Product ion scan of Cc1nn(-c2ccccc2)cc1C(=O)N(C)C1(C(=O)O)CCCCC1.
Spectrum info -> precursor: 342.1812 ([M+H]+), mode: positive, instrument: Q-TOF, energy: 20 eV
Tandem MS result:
185.0716 100
342.1816 25
112.1122 11
216.1138 10
296.1770 2
